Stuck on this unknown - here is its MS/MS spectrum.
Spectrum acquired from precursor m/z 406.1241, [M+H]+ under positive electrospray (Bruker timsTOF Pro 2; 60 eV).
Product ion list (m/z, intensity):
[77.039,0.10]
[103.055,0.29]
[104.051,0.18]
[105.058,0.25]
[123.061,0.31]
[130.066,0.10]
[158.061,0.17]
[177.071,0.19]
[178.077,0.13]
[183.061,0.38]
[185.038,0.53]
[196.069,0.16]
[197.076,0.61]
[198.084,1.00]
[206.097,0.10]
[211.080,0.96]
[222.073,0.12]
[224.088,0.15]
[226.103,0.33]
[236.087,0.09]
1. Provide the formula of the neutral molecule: C19H20FN3O4S
2. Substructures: amide, lactam, sulfonamide, benzene ring, aryl fluoride
3. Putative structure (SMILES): NS(=O)(=O)c1cccc(N2CC(C(=O)NCCc3ccc(F)cc3)CC2=O)c1
